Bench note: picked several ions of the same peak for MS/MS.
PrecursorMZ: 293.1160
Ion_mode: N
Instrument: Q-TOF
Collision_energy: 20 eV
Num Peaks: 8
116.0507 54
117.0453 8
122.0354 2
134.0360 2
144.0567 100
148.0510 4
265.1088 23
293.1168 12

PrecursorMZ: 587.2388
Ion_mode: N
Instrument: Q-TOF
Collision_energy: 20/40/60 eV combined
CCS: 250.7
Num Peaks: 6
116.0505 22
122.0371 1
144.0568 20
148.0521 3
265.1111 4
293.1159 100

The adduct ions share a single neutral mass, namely 294.1233 from 293.1160 as [M-H]-, 294.1230 from 587.2388 as [2M-H]-.
Neutral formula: C15H14N6O. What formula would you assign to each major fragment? from the [2M-H]- precursor, 293.1159 C15H13N6O-, 144.0568 C8H6N3-. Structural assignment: O=C(c1cc[nH]n1)N1CC(n2cc(-c3ccccc3)nn2)C1.
